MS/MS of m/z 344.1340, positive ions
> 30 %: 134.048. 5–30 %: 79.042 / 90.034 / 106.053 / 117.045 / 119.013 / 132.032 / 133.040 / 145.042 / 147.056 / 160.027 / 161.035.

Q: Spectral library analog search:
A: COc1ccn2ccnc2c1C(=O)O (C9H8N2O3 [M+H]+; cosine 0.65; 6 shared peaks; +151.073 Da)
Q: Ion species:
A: [M+H]+
Q: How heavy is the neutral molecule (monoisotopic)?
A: 343.1256
Q: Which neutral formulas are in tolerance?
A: C10H18N9O3P (-0.9 ppm), C16H20ClF2N3O (+1.2 ppm), C14H16F3N5O2 (+3.2 ppm); 59 CHNOPSFCl formulas within 10 ppm
Q: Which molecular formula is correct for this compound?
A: C14H16F3N5O2
Q: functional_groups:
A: amide; methoxy; benzene ring; trifluoromethyl
Q: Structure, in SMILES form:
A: c1(-n2cnnn2)cc(C(=O)N(CC(F)(F)F)C(C)C)ccc1OC
Q: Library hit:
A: 4-methoxy-N-(propan-2-yl)-3-(1H-1,2,3,4-tetrazol-1-yl)-N-(2,2,2-trifluoroethyl)benzamide
Q: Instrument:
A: Bruker timsTOF Pro 2
Q: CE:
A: 60 eV
